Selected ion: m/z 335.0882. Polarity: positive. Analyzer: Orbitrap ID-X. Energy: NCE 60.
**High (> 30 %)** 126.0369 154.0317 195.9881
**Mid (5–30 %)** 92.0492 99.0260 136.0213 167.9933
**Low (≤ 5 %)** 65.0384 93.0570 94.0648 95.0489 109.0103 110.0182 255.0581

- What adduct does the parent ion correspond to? [M+H]+
- So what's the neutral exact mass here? 334.0810
- Provide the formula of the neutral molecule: C16H18N2O2S2
- Assign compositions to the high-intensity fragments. 195.9881 C8H6NOS2+, 167.9933 C7H6NS2+, 154.0317 C7H8NOS+, 136.0213 C7H6NS+, 126.0369 C6H8NS+
- Predicted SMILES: CCOC(=O)c1c(NC(=S)Nc2ccccc2)sc(C)c1C
